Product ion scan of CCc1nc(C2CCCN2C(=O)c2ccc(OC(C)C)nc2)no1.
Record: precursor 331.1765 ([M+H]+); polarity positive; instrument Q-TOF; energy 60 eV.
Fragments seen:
[
66.035;4 "C4H4N+"
70.066;20 "C4H8N+"
94.029;56 "C5H4NO+"
122.024;100 "C6H4NO2+"
]
